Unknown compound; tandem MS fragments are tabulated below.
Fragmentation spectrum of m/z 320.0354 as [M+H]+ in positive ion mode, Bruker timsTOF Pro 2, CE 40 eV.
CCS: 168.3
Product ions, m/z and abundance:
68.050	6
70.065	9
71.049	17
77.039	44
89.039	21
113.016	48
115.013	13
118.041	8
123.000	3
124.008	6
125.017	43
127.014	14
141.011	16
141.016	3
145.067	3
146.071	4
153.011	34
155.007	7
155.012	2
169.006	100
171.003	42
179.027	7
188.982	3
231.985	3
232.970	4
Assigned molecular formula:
C12H14ClNO5S
Suggested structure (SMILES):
Clc1cc(S(=O)(=O)N2CCC2CO)cc(C(=O)O)c1C
